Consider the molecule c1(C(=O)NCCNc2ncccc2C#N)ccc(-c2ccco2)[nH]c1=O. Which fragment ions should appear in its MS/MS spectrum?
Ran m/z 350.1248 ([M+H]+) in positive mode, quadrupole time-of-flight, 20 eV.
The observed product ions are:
| m/z | Rel. Int. | Ion |
| --- | --- | --- |
| 146.072 | 0.105 | C8H8N3+ |
| 163.099 | 0.020 | C8H11N4+ |
| 188.035 | 1.000 | C10H6NO3+ |
| 231.077 | 0.474 | C12H11N2O3+ |
| 332.115 | 0.345 | C18H14N5O2+ |
| 350.125 | 0.543 | C18H16N5O3+ |
